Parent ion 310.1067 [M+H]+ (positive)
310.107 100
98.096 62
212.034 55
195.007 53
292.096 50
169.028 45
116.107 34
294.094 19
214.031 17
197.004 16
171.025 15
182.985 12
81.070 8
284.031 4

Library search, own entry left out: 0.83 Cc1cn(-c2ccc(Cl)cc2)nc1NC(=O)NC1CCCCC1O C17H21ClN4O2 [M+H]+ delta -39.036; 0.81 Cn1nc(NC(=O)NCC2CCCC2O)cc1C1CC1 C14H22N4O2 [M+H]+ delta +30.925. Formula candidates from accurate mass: C13H16ClN5O2 (+0.6 ppm), C16H17F2NOS (-1.5 ppm), C13H24ClNOS2 (+2.1 ppm), C8H16ClF4N5O (+4.8 ppm), C12H17F2NO6 (-9.6 ppm); 48 CHNOPSFCl formulas within 10 ppm. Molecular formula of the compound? C13H16ClN5O2. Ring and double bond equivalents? 8. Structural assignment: O=C(Nc1nc2ccc(Cl)cn2n1)NC1CCCCC1O. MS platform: Bruker timsTOF Pro 2. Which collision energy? 20 eV. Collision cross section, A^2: 170.4.
